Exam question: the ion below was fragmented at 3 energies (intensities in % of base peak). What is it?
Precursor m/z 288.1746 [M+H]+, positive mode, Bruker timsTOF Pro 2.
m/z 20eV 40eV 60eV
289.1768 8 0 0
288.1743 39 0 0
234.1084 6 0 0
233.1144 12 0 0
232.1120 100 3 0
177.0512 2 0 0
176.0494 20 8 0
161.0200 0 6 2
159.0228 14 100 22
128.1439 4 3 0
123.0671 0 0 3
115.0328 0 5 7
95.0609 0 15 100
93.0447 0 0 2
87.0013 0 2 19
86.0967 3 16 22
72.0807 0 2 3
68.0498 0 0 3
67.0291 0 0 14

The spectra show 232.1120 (C9H18N3O2S+) as the strongest signal at low energy, with 95.0609 (C5H7N2+) taking its place at high energy.
{"fragments": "232.1120 C9H18N3O2S+, 95.0609 C5H7N2+, 87.0013 C2H3N2S+, 86.0967 C5H12N+, 67.0291 C3H3N2+", "formula": "C13H25N3O2S", "smiles": "C(C)(C)CN(CC(C)C)S(=O)(=O)c1cn(CC)cn1"}
